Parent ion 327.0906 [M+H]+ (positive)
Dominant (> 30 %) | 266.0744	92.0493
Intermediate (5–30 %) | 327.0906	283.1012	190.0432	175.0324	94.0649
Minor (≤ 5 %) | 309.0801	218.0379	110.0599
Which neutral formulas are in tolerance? C8H15F5N4O2S (-0.8 ppm), C16H14N4O2S (-1.3 ppm), C10H19ClF4N2OS (-2.9 ppm), C10H16ClF5N2O2 (+3.9 ppm); 40 CHNOPSFCl formulas within 5 ppm. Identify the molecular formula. C16H14N4O2S. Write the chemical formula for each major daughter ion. 283.1012 C15H15N4S+, 175.0324 C9H7N2S+, 92.0493 C6H6N+. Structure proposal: O=C(NCc1nccnc1-c1cccs1)OCc1cccnc1. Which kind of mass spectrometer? Orbitrap ID-X. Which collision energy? NCE 20%.
